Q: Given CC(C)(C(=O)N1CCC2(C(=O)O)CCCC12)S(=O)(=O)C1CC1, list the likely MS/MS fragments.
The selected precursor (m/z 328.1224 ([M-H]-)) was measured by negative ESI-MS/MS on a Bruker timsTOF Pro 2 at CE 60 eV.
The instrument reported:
strong (>30%): 107.017 [C3H7O2S-] 63.962 [O2S-] 105.002 [C3H5O2S-]
weak (<5%): 152.073 [C8H10NO2-]
Collision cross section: 171.9
